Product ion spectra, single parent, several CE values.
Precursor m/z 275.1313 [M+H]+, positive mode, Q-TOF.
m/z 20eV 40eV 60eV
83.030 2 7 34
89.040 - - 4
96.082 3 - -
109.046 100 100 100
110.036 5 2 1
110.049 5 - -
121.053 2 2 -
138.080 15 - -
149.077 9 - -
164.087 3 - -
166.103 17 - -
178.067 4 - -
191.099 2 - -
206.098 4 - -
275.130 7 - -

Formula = C14H15FN4O
Smiles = Cc1n[nH]nc1C(=O)N(Cc1ccccc1F)C1CC1
